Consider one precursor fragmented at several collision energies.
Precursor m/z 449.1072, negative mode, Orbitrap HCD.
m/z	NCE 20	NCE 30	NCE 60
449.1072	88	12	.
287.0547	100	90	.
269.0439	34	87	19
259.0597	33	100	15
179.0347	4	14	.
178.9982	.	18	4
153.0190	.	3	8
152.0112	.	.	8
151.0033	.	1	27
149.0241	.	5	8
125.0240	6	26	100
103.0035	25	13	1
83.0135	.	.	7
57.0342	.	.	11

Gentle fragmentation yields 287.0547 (C15H11O6-) as the main ion, while stronger fragmentation makes 125.0240 (C6H5O3-) the main ion.
Q: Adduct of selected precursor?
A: [M-H]-
Q: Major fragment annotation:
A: 287.0547 C15H11O6-, 269.0439 C15H9O5-, 259.0597 C14H11O5-, 179.0347 C9H7O4-, 178.9982 C8H3O5-, 151.0033 C7H3O4-, 125.0240 C6H5O3-, 103.0035 C3H3O4-
Q: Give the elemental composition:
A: C21H22O11
Q: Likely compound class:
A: Flavonoid glycosides
Q: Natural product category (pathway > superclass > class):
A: Shikimates and Phenylpropanoids; Flavonoids; Aurones
Q: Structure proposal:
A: O=C1c2c(OC3OC(CO)C(O)C(O)C3O)cc(O)cc2OC1(O)Cc1ccc(O)cc1
Q: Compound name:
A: Hovetrichoside C
Q: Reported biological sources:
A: Hovenia trichocarpa
